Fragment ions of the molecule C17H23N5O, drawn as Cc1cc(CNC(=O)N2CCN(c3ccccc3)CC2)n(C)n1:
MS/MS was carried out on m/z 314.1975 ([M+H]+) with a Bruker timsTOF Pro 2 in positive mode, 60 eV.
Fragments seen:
<mz>109.077 120.081 152.082 118.066 97.077 77.039 95.061 68.050</mz>
<abundance>100 55 31 18 12 10 10 6</abundance>
<annotation>"C6H9N2+" "C8H10N+" "C7H10N3O+" "C8H8N+" "C5H9N2+" "C6H5+" "C5H7N2+" "C4H6N+"</annotation>
CCS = 182.6
